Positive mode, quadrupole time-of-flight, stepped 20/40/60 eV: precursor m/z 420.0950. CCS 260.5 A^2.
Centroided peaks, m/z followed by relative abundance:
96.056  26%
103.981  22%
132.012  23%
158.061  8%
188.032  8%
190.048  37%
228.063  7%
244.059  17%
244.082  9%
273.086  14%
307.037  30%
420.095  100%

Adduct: [M+H]+
Formula: C15H16F3N5O4S
Smiles: CCn1nncc1S(=O)(=O)NC1CCN(c2cccc(OC(F)(F)F)c2)C1=O
